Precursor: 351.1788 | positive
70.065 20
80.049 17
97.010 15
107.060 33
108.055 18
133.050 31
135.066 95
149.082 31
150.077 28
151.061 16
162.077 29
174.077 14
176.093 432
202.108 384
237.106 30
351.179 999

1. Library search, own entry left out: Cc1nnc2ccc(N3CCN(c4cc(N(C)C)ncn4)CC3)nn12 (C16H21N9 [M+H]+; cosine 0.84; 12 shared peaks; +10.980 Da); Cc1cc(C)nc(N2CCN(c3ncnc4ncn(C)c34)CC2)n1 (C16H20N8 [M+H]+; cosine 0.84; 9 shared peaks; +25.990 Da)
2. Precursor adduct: [M+H]+
3. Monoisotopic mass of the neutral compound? 350.1716
4. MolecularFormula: C16H18N10
5. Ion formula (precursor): C16H19N10+
6. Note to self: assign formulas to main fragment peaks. 202.108 C10H12N5+, 176.093 C8H10N5+, 135.066 C6H7N4+, 133.050 C6H5N4+
7. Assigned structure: Cc1nnc2ccc(N3CCN(c4ncnc5c4ncn5C)CC3)nn12
8. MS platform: Orbitrap ID-X
9. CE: merged NCE 20/45/60
